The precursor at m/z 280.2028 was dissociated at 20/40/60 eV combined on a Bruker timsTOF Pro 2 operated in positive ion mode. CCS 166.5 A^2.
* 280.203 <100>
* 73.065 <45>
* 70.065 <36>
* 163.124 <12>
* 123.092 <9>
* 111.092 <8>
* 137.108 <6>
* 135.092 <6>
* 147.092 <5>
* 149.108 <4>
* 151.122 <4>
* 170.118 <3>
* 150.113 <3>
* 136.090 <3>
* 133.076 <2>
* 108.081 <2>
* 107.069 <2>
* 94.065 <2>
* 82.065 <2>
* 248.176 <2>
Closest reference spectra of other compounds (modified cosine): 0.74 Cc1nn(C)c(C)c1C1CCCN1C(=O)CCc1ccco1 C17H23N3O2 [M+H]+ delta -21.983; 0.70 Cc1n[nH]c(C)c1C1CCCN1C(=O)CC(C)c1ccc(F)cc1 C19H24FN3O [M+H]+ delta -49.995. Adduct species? [M+H]+. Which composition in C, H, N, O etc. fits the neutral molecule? C15H25N3O2. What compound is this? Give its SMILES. COC(C)(C)C(=O)N1CCCC1c1c(C)nn(C)c1C.
